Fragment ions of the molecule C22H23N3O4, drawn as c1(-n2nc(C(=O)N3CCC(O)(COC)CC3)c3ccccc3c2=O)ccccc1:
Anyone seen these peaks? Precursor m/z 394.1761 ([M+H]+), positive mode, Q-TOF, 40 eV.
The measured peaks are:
M/Z	INTENSITY
249.067	872
221.072	999
205.076	56
193.074	44
130.029	93
96.081	63
93.034	207
65.039	45
